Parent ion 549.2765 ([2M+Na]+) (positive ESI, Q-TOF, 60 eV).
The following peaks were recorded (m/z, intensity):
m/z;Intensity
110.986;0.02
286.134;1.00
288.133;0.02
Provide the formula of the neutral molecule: C14H18FN3O
